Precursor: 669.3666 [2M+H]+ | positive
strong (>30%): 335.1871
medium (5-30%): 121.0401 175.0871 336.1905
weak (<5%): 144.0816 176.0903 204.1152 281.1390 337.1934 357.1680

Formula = C20H22N4O
Smiles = O=C(NCCc1c[nH]c2ccccc12)c1ccc(NCC2CC2)nc1
Name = 6-[(cyclopropylmethyl)amino]-N-[2-(1H-indol-3-yl)ethyl]pyridine-3-carboxamide
Instrument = Bruker timsTOF Pro 2
Collision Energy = stepped 20/40/60 eV
Ccs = 258.1
